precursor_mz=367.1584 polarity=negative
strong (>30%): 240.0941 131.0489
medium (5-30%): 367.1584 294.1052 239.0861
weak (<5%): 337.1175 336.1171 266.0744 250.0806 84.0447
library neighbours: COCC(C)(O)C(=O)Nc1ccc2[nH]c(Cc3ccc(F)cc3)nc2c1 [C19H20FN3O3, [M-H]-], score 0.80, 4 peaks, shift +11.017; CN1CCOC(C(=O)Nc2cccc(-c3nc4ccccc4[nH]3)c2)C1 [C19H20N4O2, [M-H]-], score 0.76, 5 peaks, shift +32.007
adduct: [M-H]-
candidate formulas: C20H21FN4O2 (+2.2 ppm), C16H26F2O7 (+2.8 ppm), C10H25FN10S2 (-8.8 ppm); 71 CHNOPSFCl formulas within 10 ppm
formula: C20H21FN4O2
precursor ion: C20H20FN4O2-
smiles: CNC(=O)CCCC(=O)Nc1ccc2[nH]c(Cc3ccc(F)cc3)nc2c1
instrument: Bruker timsTOF Pro 2
collision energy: 40 eV
ccs: 197.8
